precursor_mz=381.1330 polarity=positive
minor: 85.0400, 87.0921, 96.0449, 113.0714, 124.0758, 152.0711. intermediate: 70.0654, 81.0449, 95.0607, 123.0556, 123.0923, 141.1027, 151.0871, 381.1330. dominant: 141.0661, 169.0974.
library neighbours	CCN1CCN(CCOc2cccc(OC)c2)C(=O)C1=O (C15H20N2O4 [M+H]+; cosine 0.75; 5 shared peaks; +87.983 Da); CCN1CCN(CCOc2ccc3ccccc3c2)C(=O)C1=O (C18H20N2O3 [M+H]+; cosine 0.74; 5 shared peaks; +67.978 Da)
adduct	[M+H]+
formula	C17H21ClN4O4
precursor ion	C17H22ClN4O4+
diagnostic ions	70.0654 = pyrrolinium (proline/pyrrolidine immonium)
groups	amide; methoxy; primary amine; benzene ring; pyrrolidine; aryl chloride
smiles	C1C(N)CCN1C(=O)CCc1nc(-c2cc(Cl)c(OC)c(OC)c2)no1
name	1-[(3R)-3-aminopyrrolidin-1-yl]-3-[3-(3-chloro-4,5-dimethoxyphenyl)-1,2,4-oxadiazol-5-yl]propan-1-one
instrument	Bruker timsTOF Pro 2
collision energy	20/40/60 eV combined
ccs	193.7
